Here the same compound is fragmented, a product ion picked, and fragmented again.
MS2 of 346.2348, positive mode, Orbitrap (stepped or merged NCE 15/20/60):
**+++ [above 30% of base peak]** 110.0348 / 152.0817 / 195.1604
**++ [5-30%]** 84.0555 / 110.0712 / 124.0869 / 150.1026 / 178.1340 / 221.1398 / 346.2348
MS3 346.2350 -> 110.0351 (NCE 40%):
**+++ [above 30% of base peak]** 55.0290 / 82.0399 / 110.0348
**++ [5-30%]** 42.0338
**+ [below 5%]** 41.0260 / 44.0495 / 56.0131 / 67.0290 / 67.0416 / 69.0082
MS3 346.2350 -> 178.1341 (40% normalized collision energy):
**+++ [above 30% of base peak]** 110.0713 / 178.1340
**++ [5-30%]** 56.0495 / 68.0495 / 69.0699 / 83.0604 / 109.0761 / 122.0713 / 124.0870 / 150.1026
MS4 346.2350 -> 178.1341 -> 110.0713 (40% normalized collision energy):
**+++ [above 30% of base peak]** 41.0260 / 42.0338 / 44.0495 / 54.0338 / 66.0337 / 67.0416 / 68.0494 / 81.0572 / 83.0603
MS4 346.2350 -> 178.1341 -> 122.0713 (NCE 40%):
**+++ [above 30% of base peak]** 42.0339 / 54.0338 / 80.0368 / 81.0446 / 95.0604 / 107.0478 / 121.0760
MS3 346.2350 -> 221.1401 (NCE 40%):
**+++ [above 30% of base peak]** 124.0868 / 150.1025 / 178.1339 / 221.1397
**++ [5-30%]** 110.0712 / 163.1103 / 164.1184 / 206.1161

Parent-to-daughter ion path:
C17H28N7O+ -(C13H24N4)-> C4H4N3O+
C17H28N7O+ -(C7H12N4O)-> C10H16N3+ -(C5H8)-> C5H8N3+
C17H28N7O+ -(C7H12N4O)-> C10H16N3+ -(C4H8)-> C6H8N3+
C17H28N7O+ -(C6H11N3)-> C11H17N4O+
Adduct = [M+H]+
Formula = C17H27N7O
Smiles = C1(NC(=O)Nc2ccnn2CCC)CCCN(c2cc(C)nn2C)C1
